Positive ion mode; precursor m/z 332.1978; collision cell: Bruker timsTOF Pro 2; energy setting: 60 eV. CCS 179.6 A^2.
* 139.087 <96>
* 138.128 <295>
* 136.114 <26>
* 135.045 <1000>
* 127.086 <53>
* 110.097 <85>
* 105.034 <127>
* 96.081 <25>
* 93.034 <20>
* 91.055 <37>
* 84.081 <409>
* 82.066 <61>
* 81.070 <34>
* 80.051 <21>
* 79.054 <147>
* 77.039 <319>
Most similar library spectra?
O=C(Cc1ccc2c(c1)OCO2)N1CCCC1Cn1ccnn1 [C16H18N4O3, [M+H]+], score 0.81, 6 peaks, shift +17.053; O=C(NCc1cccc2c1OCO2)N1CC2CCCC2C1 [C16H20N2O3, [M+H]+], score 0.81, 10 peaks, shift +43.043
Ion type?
[M+H]+
Neutral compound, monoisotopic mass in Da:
331.1896
Possible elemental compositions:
C18H25N3O3 (+2.8 ppm), C15H29ClF3NO (+4.7 ppm), C15H29N3O3S (-7.4 ppm); 23 CHNOPSFCl formulas within 10 ppm
Based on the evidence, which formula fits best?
C18H25N3O3
Any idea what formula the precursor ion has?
C18H26N3O3+
Functional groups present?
tertiary amine; urea; benzene ring; piperidine
Structure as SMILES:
O=C(NCc1cccc2c1OCO2)NC1CCN(CC2CC2)CC1
